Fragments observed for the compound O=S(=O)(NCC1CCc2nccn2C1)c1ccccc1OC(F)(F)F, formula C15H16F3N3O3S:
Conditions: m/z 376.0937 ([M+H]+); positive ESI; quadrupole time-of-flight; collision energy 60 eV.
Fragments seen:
81.0458 [8] 82.0538 [10] 95.0302 [4] 95.0616 [27] 96.0692 [15] 106.0536 [3] 107.0613 [11] 109.0772 [2] 119.0612 [6] 120.0688 [2] 121.0768 [100] 133.0768 [3] 135.0924 [4]
CCS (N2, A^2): 174.2
